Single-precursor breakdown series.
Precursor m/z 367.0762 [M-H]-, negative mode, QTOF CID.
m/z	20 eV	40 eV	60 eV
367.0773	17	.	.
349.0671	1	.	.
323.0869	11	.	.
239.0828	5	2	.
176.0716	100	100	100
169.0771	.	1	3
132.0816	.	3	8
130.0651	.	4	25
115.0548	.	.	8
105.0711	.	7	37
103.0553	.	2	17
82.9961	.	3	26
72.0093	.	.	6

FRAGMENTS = 323.0869 C18H15N2O2S-; 176.0716 C10H10NO2-; 130.0651 C9H8N-; 105.0711 C8H9-; 103.0553 C8H7-; 82.9961 C4H3S-
FORMULA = C19H16N2O4S
SMILES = O=C(O)C1Cc2ccccc2CN1C(=O)Cc1coc(-c2cccs2)n1
